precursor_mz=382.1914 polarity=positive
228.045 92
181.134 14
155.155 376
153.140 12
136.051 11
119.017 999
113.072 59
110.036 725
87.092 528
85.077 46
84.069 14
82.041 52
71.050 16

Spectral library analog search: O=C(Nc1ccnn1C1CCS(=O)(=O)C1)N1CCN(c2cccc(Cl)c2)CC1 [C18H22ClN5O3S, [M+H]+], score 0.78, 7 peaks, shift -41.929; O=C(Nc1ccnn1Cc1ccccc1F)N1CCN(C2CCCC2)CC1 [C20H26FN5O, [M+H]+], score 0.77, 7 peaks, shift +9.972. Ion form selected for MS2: [M+H]+. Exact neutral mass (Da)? 381.1835. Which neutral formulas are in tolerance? C14H28FN5O4S (-1.3 ppm), C17H27N5O3S (+1.7 ppm), C15H32N3O4PS (-2.6 ppm), C20H23F4N3 (+3.4 ppm); 61 CHNOPSFCl formulas within 10 ppm. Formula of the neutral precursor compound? C17H27N5O3S. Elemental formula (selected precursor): C17H28N5O3S+. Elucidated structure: O=C(Nc1ccnn1C1CCS(=O)(=O)C1)N1CCN(C2CCCC2)CC1. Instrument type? Bruker timsTOF Pro 2. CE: 60 eV. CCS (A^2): 184.0.
